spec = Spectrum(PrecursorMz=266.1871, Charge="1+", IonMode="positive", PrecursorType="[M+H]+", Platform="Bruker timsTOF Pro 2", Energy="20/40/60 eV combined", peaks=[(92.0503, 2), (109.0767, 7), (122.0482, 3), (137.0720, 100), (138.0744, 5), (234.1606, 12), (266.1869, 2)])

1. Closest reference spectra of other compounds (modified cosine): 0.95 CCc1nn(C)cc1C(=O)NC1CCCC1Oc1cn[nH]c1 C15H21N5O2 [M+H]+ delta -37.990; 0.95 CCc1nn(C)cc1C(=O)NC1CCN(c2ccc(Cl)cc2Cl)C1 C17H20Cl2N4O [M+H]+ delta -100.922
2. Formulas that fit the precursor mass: C7H23N9S (+0.4 ppm), C11H24FN3O3 (-1.3 ppm), C14H23N3O2 (+3.0 ppm), C7H20FN9O (+8.8 ppm), C11H27N3O2S (-9.7 ppm); 8 CHNOPSFCl formulas within 10 ppm
3. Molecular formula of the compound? C14H23N3O2
4. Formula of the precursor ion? C14H24N3O2+
5. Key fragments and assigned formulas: 234.1606 C13H20N3O+; 137.0720 C7H9N2O+; 109.0767 C6H9N2+
6. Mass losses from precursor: CH4O (methanol) to 234.1606
7. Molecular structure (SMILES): CCc1nn(C)cc1C(=O)N1CCC(C)(OC)CC1
